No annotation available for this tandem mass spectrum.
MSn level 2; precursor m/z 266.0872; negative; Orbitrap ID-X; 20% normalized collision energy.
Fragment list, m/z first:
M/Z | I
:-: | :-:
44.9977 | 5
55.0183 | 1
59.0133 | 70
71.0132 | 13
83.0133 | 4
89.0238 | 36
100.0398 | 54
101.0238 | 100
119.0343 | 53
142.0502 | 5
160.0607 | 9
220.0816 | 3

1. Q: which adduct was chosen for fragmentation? [M+HCOO]-
2. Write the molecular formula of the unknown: C8H15NO6
3. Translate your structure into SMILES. C(O)(C(C=O)NC(C)=O)C(O)C(O)CO
